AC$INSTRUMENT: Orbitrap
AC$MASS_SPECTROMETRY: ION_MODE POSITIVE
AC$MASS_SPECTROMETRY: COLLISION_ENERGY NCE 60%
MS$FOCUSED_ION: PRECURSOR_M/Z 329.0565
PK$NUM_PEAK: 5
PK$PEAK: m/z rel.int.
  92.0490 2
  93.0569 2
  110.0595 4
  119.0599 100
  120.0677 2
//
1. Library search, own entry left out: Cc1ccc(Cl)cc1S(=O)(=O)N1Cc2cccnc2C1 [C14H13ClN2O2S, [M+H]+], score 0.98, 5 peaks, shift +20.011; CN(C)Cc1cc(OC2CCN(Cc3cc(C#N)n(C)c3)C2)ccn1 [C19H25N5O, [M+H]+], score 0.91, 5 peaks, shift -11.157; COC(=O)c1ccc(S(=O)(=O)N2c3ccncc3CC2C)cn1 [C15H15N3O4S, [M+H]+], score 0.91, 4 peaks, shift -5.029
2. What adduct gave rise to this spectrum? [M+H]+
3. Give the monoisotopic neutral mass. 328.0493
4. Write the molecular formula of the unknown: C14H11F3N2O2S
5. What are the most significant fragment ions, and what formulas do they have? 119.0599 C7H7N2+
6. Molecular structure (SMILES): O=S(=O)(c1ccc(C(F)(F)F)cc1)N1Cc2cccnc2C1
